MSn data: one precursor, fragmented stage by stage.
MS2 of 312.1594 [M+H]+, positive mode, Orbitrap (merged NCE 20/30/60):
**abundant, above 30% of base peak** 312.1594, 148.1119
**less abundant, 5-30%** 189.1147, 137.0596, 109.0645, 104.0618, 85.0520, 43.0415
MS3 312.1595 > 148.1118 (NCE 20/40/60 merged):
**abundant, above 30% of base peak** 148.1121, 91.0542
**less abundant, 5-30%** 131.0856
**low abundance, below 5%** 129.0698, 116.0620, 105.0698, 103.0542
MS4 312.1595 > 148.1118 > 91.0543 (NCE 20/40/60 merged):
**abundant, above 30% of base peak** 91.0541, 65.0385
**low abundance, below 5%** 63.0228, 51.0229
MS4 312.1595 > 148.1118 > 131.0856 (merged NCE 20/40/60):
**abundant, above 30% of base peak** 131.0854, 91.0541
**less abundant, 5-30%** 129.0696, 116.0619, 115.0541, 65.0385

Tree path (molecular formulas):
C19H22NO3+ -(C9H8O3)-> C10H14N+ -(C3H7N)-> C7H7+
C19H22NO3+ -(C9H8O3)-> C10H14N+ -(H3N)-> C10H11+
1. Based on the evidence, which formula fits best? C19H21NO3
2. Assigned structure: c1cc(OCC(=O)N2CCC(c3ccccc3)C2)ccc1OC
